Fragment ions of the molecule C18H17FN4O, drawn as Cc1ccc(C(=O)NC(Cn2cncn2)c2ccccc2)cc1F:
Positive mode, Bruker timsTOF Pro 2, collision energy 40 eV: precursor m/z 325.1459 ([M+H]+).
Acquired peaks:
|Peak m/z|I|Ion|
|:---|:---|:---|
|103.0552|38||
|109.0459|133|C7H6F+|
|136.0568|27|C8H7FN+|
|137.0405|1000|C8H6FO+|
Ion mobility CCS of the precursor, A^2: 261.4
